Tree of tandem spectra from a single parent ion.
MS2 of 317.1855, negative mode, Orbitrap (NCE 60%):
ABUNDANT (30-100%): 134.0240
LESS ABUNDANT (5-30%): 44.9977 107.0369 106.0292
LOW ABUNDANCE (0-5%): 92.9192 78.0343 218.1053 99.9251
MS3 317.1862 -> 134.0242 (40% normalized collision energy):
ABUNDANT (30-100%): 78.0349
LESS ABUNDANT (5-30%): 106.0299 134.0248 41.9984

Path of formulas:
C18H25N2O3- -(C11H21NO)-> C7H4NO2-
- How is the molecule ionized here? [M-H]-
- What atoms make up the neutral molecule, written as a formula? C18H26N2O3
- Name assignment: 1-butanoyl-N-(4-ethoxyphenyl)piperidine-4-carboxamide
- Identify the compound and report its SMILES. CCCC(=O)N1CCC(C(=O)Nc2ccc(OCC)cc2)CC1
